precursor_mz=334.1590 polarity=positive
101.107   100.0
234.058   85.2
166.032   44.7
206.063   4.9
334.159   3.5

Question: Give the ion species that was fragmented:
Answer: [M+H]+
Question: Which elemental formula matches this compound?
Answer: C17H23N3O2S
Question: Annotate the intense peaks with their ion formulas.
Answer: 234.058 C12H12NO2S+, 206.063 C11H12NOS+, 166.032 C8H8NOS+, 101.107 C5H13N2+
Question: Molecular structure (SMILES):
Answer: Cc1sc(NC(=O)c2ccco2)c(CN2CCN(C)CC2)c1C
Question: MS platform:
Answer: Orbitrap ID-X
Question: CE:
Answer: NCE 20
